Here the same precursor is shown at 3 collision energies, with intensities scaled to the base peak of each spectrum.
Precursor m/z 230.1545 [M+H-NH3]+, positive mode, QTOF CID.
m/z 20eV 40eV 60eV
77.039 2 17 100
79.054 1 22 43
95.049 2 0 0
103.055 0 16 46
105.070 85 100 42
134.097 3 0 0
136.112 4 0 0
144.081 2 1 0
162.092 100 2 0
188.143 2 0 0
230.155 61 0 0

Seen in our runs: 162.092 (C10H12NO+) tops the low-energy scan, 77.039 (C6H5+) tops the high-energy scan.
FRAGMENTS: 162.092 C10H12NO+; 105.070 C8H9+; 103.055 C8H7+; 79.054 C6H7+; 77.039 C6H5+
FORMULA: C15H22N2O
SMILES: CN(CCc1ccccc1)C(=O)CC1(N)CCC1
